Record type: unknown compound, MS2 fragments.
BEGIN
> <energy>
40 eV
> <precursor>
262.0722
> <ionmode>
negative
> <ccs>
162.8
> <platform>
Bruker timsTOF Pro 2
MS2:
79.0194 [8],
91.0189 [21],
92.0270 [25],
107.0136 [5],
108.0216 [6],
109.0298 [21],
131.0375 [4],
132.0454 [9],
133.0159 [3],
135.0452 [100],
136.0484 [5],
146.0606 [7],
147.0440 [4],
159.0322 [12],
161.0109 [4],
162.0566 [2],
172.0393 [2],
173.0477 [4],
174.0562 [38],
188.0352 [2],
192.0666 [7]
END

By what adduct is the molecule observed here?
[M-H]-
Elemental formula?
C13H13NO5
Enter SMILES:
O=C(NC1(C(=O)O)CC1)c1cccc2c1OCCO2
